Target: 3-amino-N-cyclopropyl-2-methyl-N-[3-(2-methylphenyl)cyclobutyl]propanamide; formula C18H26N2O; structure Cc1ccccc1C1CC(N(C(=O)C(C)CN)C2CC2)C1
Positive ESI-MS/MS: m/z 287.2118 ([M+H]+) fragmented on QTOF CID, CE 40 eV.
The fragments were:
strong (>30%): 145.102 [C11H13+] 105.070 [C8H9+] 130.078 [C10H10+]
medium (5-30%): 117.070 [C9H9+] 91.054 [C7H7+] 143.086 [C11H11+] 129.070 [C10H9+]
weak (<5%): 115.055 [C9H7+] 128.062 [C10H8+] 103.054 [C8H7+]
Collision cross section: 178.8
